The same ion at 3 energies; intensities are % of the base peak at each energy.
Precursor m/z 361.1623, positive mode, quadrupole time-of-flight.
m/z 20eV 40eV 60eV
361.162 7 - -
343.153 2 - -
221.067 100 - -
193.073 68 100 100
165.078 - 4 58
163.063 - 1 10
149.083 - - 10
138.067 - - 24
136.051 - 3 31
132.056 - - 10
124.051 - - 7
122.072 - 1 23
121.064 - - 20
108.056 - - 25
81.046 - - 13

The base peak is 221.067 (C9H9N4O3+) when the collision energy is low and 193.073 (C8H9N4O2+) when it is high.
Which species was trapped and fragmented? [M+H]+
What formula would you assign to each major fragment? 221.067 C9H9N4O3+; 193.073 C8H9N4O2+; 165.078 C7H9N4O+; 149.083 C7H9N4+; 81.046 C4H5N2+
Which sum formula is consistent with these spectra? C16H20N6O4
Can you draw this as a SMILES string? C1(N2CCC(NC(=O)Cn3c(=O)c4c(ncn4C)n(C)c3=O)C2=O)CC1
